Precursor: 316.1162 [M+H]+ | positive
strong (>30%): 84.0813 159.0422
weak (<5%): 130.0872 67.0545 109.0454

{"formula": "C15H16F3NO3", "smiles": "O=C(Cc1cccc(C(F)(F)F)c1)NC1(C(=O)O)CCCC1", "instrument": "Bruker timsTOF Pro 2", "collision_energy": "40 eV", "ccs": "164.3"}
